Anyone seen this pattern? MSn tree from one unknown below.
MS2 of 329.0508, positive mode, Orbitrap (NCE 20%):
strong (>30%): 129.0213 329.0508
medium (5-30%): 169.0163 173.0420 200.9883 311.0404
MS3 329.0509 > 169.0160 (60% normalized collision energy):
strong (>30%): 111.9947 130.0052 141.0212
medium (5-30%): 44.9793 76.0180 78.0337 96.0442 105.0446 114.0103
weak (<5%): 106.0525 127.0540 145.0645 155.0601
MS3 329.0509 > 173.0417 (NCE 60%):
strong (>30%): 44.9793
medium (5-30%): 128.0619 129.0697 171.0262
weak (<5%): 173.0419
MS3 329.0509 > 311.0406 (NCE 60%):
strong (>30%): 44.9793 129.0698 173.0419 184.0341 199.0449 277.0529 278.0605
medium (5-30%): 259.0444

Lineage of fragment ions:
C17H14ClN2OS+ -(C10H8S)-> C7H6ClN2O+
C17H14ClN2OS+ -(C6H5ClN2O)-> C11H9S+
C17H14ClN2OS+ -(H2O)-> C17H12ClN2S+
Q: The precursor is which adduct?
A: [M+H]+
Q: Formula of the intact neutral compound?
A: C17H13ClN2OS
Q: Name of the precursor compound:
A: N-(5-chloro-2-pyridinyl)-2-(2-naphthylsulfanyl)acetamide
Q: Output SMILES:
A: c1c(SCC(=O)Nc2ccc(Cl)cn2)ccc2ccccc12
